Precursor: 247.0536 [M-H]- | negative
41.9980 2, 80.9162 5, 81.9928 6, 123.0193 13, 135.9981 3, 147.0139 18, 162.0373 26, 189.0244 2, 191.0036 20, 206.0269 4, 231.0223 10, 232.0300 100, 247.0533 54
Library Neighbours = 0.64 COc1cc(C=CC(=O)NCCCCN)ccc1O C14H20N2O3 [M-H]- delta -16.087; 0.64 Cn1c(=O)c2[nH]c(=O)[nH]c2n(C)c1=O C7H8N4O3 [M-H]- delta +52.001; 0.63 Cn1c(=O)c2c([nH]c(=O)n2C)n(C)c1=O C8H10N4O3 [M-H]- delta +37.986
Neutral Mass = 248.0619
Formula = C12H12N2O2S
Class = Organic oxygen compounds > Organooxygen compounds > Carbonyl compounds
Smiles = CSc1ccc(C(=O)c2[nH]c(=O)[nH]c2C)cc1
Name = Enoximone
Instrument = Orbitrap ID-X
Collision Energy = NCE 30
